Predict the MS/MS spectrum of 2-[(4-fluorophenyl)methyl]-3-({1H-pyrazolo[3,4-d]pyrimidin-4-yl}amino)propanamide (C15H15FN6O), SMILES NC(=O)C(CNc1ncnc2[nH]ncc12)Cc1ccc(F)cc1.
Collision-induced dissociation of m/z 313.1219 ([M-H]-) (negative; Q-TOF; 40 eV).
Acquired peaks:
91.0305	3.1
92.0254	7.8
95.0306	4.0 = C6H4F-
107.0366	11.8
121.0458	6.3 = C8H6F-
134.0471	100.0 = C5H4N5-
146.0472	51.6 = C6H4N5-
148.0569	3.3 = C9H7FN-
149.0409	18.5 = C9H6FO-
166.0675	24.0 = C9H9FNO-
268.1017	3.9 = C14H11FN5-
Ion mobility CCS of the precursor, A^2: 172.2
